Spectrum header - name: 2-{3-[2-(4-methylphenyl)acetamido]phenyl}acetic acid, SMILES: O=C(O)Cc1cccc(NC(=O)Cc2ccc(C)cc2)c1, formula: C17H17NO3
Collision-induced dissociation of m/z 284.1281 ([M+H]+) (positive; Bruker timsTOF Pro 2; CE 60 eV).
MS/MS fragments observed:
{194.0965 = 7 <C14H12N+>, 180.0807 = 7 <C13H10N+>, 179.0855 = 5, 178.0779 = 10, 165.0699 = 12, 155.0861 = 4, 115.0549 = 3 <C9H7+>, 106.0655 = 38 <C7H8N+>, 105.0703 = 100 <C8H9+>, 103.0546 = 27 <C8H7+>, 91.0546 = 20 <C7H7+>, 90.0468 = 3 <C7H6+>, 89.0391 = 3 <C7H5+>, 79.0543 = 44 <C6H7+>, 77.0387 = 53 <C6H5+>}
